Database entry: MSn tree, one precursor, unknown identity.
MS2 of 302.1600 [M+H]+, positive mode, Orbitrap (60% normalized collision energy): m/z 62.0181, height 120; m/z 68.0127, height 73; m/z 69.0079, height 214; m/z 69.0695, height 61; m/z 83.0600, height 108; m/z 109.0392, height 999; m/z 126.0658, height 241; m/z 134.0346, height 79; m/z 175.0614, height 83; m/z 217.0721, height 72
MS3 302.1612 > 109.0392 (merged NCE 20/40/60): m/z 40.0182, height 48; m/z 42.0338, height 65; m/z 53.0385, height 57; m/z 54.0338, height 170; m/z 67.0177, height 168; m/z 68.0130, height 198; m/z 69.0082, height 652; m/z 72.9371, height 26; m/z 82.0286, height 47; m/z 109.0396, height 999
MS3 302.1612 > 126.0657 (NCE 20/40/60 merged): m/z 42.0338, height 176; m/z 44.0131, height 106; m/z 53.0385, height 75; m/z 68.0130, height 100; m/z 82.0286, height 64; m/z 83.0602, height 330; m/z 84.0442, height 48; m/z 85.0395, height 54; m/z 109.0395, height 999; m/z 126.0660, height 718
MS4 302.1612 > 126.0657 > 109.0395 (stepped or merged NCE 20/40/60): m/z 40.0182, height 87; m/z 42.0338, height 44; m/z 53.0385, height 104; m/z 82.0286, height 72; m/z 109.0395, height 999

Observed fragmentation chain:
C15H20N5O2+ -(C10H15N3O)-> C5H5N2O+
C15H20N5O2+ -(C10H12N2O)-> C5H8N3O+ -(H3N)-> C5H5N2O+
- Formula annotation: C15H19N5O2
- SMILES: c1(C)c(C(=O)NC2CCCC2)cnn1-c1nc(=O)cc(C)[nH]1
